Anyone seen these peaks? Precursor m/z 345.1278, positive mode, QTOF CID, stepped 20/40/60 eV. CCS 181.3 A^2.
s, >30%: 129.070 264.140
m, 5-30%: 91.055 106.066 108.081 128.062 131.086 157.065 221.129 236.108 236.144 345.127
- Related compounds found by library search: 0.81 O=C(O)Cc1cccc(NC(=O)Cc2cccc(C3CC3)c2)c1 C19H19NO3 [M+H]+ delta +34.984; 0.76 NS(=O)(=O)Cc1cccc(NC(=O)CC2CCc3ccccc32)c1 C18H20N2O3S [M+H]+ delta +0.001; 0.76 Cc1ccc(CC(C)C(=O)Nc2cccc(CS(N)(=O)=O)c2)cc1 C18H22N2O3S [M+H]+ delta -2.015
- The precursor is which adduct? [M+H]+
- Anyone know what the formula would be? C18H20N2O3S
- Main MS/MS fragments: 264.140 C18H18NO+; 131.086 C10H11+; 129.070 C10H9+
- Translate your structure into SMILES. N(C(=O)C1CCCc2ccccc21)c1cccc(CS(N)(=O)=O)c1
